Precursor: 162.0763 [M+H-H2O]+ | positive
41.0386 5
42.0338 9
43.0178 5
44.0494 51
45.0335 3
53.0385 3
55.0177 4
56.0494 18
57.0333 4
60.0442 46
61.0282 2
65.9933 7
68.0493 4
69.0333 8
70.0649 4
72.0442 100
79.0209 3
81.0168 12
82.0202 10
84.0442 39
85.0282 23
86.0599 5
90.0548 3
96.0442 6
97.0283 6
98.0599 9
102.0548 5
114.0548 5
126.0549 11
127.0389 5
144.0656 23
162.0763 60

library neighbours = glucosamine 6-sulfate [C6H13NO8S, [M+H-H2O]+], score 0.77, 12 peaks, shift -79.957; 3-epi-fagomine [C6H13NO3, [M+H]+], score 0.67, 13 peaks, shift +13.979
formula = C6H13NO5
fragments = 144.0656 C6H10NO3+; 84.0442 C4H6NO+; 72.0442 C3H6NO+; 60.0442 C2H6NO+; 44.0494 C2H6N+
class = Organooxygen compounds / Carbohydrates and carbohydrate conjugates
np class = Carbohydrates > Aminosugars and aminoglycosides > Aminosugars
groups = alcohol; primary amine
smiles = OC1C(CO)OC(O)C(N)C1O
name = 2-Amino-2-Deoxy-D-Glucopyranose
reported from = Escherichia coli
instrument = Orbitrap ID-X
collision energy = NCE 15/20/60 merged
